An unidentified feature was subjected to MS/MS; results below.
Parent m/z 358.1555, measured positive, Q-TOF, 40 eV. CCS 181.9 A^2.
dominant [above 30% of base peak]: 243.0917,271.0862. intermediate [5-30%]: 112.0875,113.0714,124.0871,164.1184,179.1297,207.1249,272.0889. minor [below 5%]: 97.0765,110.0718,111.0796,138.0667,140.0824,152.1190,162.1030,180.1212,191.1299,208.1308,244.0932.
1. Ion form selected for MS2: [M+H]+
2. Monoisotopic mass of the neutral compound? 357.1471
3. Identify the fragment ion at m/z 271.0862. C10H15N4O3S+
4. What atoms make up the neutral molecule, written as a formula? C14H23N5O4S
5. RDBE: 6
6. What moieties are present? lactam; sulfonamide; morpholine; pyrazole
7. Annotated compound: N-[1-(1,3-dimethyl-1H-pyrazol-5-yl)-2-oxopiperidin-3-yl]morpholine-4-sulfonamide
8. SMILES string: Cc1cc(N2CCCC(NS(=O)(=O)N3CCOCC3)C2=O)n(C)n1
